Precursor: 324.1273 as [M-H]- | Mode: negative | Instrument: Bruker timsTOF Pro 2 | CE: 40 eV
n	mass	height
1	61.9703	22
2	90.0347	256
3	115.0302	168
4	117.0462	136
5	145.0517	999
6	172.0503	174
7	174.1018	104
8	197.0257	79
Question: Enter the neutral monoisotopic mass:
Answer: 325.1339
Question: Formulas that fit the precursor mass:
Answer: C14H17F2N5O2 (-1.4 ppm), C17H16FN5O (+2.1 ppm), C10H24N5O3PS (+2.6 ppm), C12H16F5N5 (+6.1 ppm), C14H22F3NO2S (+6.9 ppm); 38 CHNOPSFCl formulas within 10 ppm
Question: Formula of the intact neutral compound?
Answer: C17H16FN5O
Question: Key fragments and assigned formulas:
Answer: 145.0517 C7H5N4-, 115.0302 C7H3N2-, 90.0347 C6H4N-
Question: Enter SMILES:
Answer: CC(CNC(=O)c1cncc(-n2ccnn2)c1)c1ccc(F)cc1
